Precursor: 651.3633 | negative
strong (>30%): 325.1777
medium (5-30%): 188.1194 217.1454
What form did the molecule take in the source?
[2M-H]-
What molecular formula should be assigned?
C17H22N6O
What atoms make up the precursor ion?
C34H43N12O2-
Which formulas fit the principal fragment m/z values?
325.1777 C17H21N6O-, 217.1454 C12H17N4-, 188.1194 C11H14N3-
Note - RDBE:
10
Predicted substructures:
amide; pyrrolidine; pyrazole
Annotated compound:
3-cyclopropyl-5-[(3R,4R)-4-cyclopropyl-1-(1-methyl-1H-pyrazole-4-carbonyl)pyrrolidin-3-yl]-1H-1,2,4-triazole
Any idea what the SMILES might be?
Cn1cc(C(=O)N2CC(c3nc(C4CC4)n[nH]3)C(C3CC3)C2)cn1
Instrument:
Bruker timsTOF Pro 2
Collision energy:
60 eV
CCS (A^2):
256.3
